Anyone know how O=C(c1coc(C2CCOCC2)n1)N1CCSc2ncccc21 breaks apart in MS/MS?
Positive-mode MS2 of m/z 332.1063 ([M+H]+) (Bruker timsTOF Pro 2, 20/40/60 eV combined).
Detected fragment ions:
77.040,3; 79.055,3; 94.066,10; 96.082,4; 106.066,7; 122.061,9; 124.076,5; 134.061,6; 140.017,12; 150.055,12; 152.071,10; 153.049,4; 162.055,5; 180.066,52; 198.077,4; 332.108,100
